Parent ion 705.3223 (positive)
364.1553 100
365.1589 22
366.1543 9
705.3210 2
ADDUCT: [2M+Na]+
NEUTRAL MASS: 341.1661
FORMULA: C17H27NO4S
INSTRUMENT: Bruker timsTOF Pro 2
COLLISION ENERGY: 20 eV
CCS: 278.9
